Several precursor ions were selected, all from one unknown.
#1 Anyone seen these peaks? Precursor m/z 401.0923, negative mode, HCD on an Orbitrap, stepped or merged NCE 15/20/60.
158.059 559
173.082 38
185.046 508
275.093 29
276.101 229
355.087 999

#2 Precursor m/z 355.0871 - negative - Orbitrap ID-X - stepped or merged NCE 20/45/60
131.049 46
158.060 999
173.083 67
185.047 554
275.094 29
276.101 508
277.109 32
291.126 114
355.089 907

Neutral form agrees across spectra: 356.0941 from 401.0923 as [M+HCOO]-, 356.0944 from 355.0871 as [M-H]-.
1. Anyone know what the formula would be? C17H16N4O3S
2. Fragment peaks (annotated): from the [M-H]- precursor, 277.109 C16H13N4O-; 276.101 C16H12N4O-; 185.047 C9H5N4O-
3. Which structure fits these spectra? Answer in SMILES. c1cc(CS(C)(=O)=O)ccc1C(=O)Nc1cccc(-c2ncn[nH]2)c1
